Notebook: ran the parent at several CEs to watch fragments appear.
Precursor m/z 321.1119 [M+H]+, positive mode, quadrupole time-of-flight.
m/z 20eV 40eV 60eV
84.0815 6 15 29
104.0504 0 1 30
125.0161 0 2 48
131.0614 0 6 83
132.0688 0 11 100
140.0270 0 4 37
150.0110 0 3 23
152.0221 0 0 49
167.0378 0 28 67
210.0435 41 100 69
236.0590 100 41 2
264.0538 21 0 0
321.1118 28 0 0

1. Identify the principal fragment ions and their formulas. 264.0538 C12H11ClN3O2+; 236.0590 C11H11ClN3O+; 210.0435 C9H9ClN3O+; 125.0161 C7H6Cl+; 84.0815 C5H10N+
2. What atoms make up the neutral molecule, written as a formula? C15H17ClN4O2
3. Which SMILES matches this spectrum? Cc1cc(Cl)ccc1-n1cnc(=O)n1C(C)C(=O)NC1CC1
